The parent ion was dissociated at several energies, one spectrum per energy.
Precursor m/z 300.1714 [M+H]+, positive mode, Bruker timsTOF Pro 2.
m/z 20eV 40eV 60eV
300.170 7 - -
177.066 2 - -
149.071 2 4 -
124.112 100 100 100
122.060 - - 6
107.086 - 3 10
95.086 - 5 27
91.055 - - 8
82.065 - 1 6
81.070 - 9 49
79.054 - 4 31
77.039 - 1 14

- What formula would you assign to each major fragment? 124.112 C8H14N+, 95.086 C7H11+, 81.070 C6H9+, 79.054 C6H7+, 77.039 C6H5+
- What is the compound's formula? C17H21N3O2
- Resolved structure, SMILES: c1cc(OC)ccc1-c1noc(C2CC3(CCCC3)CN2)n1
